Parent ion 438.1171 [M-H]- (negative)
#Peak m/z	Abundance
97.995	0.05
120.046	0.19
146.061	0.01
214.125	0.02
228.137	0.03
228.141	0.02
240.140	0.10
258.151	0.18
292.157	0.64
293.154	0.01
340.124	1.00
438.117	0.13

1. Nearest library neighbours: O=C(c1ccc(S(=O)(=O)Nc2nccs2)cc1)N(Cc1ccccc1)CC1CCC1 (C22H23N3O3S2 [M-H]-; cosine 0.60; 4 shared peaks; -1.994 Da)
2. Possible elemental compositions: C19H25N3O5S2 (+1.9 ppm), C22H28Cl2NO2P (+2.1 ppm), C14H30ClNO10S (-8.0 ppm); 235 CHNOPSFCl formulas within 10 ppm
3. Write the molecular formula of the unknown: C19H25N3O5S2
4. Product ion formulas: 340.124 C16H22NO5S-; 258.151 C16H20NO2-; 120.046 C7H6NO-
5. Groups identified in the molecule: amide; alcohol; sulfonamide; benzene ring; piperidine; thiazole
6. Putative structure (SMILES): O=C(c1ccc(S(=O)(=O)Nc2nccs2)cc1)N1CCC(CCO)(CCO)CC1
7. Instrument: Bruker timsTOF Pro 2
8. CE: 40 eV
9. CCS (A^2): 201.3
